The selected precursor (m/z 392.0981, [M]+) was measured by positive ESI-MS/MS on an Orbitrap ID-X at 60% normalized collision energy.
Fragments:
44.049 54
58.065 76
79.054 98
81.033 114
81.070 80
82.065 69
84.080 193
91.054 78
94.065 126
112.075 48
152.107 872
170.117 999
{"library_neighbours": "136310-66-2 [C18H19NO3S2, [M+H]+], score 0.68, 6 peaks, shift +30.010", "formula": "C19H22NO4S2+", "smiles": "C[N+]1(C)C2CC(OC(=O)C(O)(c3cccs3)c3cccs3)CC1C1OC12", "name": "Tiotropium"}
